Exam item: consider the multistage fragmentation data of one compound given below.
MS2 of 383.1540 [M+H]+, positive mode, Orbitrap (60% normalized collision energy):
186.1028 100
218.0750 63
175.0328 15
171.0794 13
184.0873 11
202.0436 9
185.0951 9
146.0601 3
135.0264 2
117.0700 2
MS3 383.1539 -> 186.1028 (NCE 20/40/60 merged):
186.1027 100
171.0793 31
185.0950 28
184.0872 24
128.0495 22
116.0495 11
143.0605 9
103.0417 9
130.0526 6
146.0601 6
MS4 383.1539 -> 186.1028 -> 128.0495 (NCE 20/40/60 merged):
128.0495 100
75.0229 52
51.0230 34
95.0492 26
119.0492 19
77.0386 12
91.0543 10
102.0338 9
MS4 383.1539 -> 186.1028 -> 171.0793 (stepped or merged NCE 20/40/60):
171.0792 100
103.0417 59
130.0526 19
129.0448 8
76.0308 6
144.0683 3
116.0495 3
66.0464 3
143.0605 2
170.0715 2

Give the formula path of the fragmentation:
C20H23N4O2S+ -(C9H11NO2S)-> C11H12N3+ -(C2H6N2)-> C9H6N+
C20H23N4O2S+ -(C9H11NO2S)-> C11H12N3+ -(CH3)-> C10H9N3+
Formula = C20H22N4O2S
Smiles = CCc1ccccc1-n1c(COc2ccccc2C)nnc1SCC(N)=O
Name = A2ti-1
